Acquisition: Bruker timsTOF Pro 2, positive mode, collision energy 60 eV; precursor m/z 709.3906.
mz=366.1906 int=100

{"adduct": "[2M+Na]+", "formula": "C18H25N5O2", "fragments": "366.1906 C18H25N5NaO2+"}
